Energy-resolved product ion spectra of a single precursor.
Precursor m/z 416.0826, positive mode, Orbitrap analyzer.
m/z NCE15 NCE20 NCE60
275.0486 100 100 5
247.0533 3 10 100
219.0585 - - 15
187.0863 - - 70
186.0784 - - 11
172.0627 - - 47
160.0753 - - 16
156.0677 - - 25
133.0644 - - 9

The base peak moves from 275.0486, C13H11N2O3S+, at the lowest energy to 247.0533, C12H11N2O2S+, at the highest.
{"adduct": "[M+H]+", "formula": "C20H18ClN3O3S", "smiles": "COc1ccc(-n2ccnc(SCC(=O)NCc3ccccc3Cl)c2=O)cc1"}
